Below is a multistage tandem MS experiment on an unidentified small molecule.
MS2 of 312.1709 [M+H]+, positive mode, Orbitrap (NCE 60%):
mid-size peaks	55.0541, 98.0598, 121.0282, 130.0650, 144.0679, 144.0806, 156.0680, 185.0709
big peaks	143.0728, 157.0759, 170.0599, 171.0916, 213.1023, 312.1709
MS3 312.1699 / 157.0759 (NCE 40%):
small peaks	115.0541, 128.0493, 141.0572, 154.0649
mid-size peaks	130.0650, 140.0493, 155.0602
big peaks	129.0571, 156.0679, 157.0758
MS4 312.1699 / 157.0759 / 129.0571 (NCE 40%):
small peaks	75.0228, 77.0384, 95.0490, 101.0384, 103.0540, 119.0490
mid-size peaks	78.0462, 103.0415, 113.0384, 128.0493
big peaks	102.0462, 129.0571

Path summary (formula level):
C18H22N3O2+, minus C8H13NO2 gives C10H9N2+, minus CH2N gives C9H7N+
Deduce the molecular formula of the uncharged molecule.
C18H21N3O2
Proposed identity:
4-[2-(pyrrolidine-1-carbonyl)morpholin-4-yl]quinoline
Putative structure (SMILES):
C1CCCN1C(=O)C1CN(c2ccnc3ccccc23)CCO1
